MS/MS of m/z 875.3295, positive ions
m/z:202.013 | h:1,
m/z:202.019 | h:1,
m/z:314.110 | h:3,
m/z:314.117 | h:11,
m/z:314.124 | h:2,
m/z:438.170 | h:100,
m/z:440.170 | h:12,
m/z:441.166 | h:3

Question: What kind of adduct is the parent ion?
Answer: [2M+H]+
Question: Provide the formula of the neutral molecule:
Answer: C20H27N3O6S
Question: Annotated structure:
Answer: COc1cccc(OCCN2CCN(C(=O)c3c(C)oc(C)c3S(N)(=O)=O)CC2)c1
Question: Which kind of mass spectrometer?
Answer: Bruker timsTOF Pro 2
Question: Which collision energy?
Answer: 20/40/60 eV combined
Question: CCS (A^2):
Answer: 274.6
